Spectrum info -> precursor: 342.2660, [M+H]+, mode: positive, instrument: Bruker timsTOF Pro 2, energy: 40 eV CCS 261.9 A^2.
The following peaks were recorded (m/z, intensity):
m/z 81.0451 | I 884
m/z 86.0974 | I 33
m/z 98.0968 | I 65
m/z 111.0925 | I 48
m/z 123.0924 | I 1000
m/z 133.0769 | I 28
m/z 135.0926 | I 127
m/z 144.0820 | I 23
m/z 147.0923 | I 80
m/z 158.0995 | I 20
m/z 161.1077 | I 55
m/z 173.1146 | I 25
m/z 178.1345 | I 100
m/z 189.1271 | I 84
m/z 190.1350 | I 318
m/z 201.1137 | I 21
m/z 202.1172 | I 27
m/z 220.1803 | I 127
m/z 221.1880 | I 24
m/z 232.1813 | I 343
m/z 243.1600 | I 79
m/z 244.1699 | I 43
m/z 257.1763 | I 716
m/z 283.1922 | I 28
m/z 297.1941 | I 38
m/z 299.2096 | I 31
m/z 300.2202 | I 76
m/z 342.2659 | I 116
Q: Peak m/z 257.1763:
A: C15H21N4+
Q: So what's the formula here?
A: C20H31N5
Q: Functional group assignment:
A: tertiary amine; aniline nitrogen; benzene ring; piperazine; pyrazole
Q: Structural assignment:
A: c1(NCc2cnn(C(C)C)c2)cccc(N2CCN(C(C)C)CC2)c1
